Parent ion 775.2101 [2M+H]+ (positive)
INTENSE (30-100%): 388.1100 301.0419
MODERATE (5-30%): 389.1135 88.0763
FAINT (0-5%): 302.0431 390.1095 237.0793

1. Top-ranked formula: C16H22ClN3O4S
2. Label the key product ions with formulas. 88.0763 C4H10NO+
3. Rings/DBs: 7
4. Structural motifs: amide; methoxy; aniline nitrogen; sulfonamide; benzene ring; piperidine; aryl chloride
5. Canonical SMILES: COC1CN(S(=O)(=O)Nc2ccc(C(=O)N3CCCCC3)c(Cl)c2)C1
6. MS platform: Bruker timsTOF Pro 2
7. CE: 40 eV
8. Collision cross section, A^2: 270.9
